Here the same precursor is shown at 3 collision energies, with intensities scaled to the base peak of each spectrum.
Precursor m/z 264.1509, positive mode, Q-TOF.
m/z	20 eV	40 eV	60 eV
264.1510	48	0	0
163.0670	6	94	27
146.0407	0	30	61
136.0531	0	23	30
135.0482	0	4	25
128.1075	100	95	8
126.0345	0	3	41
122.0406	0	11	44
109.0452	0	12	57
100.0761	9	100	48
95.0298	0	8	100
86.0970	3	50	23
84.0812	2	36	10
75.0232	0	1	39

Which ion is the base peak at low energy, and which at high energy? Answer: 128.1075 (C7H14NO+) and 95.0298 (C6H4F+), respectively.
ADDUCT	[M+H]+
FRAGMENTS	163.0670 C9H8FN2+, 146.0407 C9H5FN+, 135.0482 C8H6FN+, 128.1075 C7H14NO+, 122.0406 C7H5FN+, 109.0452 C7H6F+, 100.0761 C5H10NO+, 95.0298 C6H4F+
FORMULA	C14H18FN3O
SMILES	N#Cc1cc(F)ccc1NCCN1CCCOCC1
